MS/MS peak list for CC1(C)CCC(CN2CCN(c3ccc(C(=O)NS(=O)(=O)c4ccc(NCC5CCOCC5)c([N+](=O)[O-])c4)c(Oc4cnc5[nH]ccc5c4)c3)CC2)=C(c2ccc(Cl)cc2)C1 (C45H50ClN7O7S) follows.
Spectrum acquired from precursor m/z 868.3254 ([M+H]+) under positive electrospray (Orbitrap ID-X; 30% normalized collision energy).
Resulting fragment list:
ProductMz: 177.0467 321.1349 233.1092 69.0698 163.0310 295.1556 191.0623 294.1479 151.0309 165.0468 83.0854 71.0854 252.1137
RelativeIntensity: 1.00 0.85 0.53 0.44 0.40 0.15 0.08 0.05 0.05 0.04 0.04 0.03 0.02
